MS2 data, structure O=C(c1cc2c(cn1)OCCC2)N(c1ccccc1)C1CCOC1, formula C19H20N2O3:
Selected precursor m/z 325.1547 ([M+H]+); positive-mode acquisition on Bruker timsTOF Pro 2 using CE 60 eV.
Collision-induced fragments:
strong (>30%): 134.061
medium (5-30%): 77.040 79.056
weak (<5%): 106.066 152.071
CCS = 174.6
